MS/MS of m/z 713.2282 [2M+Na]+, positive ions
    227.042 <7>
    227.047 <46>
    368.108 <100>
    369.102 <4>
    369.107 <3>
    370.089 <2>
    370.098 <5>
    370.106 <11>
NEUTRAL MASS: 345.1181
FORMULA: C14H23N3O3S2
PRECURSOR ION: C28H46N6NaO6S4+
FRAGMENTS: 368.108 C14H23N3NaO3S2+
INSTRUMENT: Bruker timsTOF Pro 2
COLLISION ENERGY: 60 eV
CCS: 255.6
